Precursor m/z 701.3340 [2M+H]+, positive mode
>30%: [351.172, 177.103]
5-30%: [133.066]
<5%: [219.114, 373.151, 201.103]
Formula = C21H22N2O3
Fragments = 351.172 C21H23N2O3+, 177.103 C10H13N2O+, 133.066 C9H9O+
Smiles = O=C(CC1CCOc2ccccc21)Nc1cccc(N2CCCC2=O)c1
Instrument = Bruker timsTOF Pro 2
Collision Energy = stepped 20/40/60 eV
Ccs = 251.7
